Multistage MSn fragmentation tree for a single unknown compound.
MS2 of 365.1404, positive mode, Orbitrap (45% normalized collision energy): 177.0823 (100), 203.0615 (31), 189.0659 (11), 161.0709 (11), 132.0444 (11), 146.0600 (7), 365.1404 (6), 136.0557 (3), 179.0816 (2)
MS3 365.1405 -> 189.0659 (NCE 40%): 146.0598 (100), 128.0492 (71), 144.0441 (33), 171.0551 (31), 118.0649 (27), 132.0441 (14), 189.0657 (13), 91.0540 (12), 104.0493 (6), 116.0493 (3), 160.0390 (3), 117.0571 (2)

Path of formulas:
C20H18FN4O2+ -(C10H9FN2)-> C10H9N2O2+
{"adduct": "[M+H]+", "formula": "C20H17FN4O2", "smiles": "c1(NC(=O)c2cc(-c3ccc(F)cc3)nn2C)ccc2c(c1)C(=O)NCC2"}
